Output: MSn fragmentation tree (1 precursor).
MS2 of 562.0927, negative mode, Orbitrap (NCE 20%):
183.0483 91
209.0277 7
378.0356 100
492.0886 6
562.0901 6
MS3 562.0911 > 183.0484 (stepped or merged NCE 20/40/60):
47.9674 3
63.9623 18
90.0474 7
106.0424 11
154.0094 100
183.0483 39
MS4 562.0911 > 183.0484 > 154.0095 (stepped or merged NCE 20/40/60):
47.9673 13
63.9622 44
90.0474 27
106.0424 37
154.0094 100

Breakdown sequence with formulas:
C25H19F7NO4S- -(C16H8F7NO2)-> C9H11O2S- -(C2H5)-> C7H6O2S-
- What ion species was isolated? [M-H]-
- Formula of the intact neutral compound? C25H20F7NO4S
- Assigned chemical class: Biphenyls and derivatives
- What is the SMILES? c1cc(-c2ccc(C(O)(C(F)(F)F)C(F)(F)F)cc2F)ccc1NC(=O)Cc1ccc(S(=O)(=O)CC)cc1
